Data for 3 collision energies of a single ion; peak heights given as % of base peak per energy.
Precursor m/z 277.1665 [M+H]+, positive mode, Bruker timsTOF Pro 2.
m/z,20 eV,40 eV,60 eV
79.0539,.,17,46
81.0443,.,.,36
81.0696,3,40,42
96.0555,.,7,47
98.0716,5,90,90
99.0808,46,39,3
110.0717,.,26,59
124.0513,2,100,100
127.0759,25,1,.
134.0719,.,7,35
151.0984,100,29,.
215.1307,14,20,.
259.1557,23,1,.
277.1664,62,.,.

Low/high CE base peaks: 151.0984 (C7H11N4+) / 124.0513 (C5H6N3O+).
Q: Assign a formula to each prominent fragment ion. 259.1557 C14H19N4O+, 215.1307 C12H15N4+, 151.0984 C7H11N4+, 134.0719 C7H8N3+, 127.0759 C7H11O2+, 124.0513 C5H6N3O+, 110.0717 C5H8N3+, 99.0808 C6H11O+. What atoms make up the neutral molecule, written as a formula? C14H20N4O2. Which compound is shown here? N-[1-(2-cyanoethyl)-5-methyl-1H-pyrazol-3-yl]-2-methyloxane-3-carboxamide. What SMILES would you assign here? Cc1cc(NC(=O)C2CCCOC2C)nn1CCC#N.
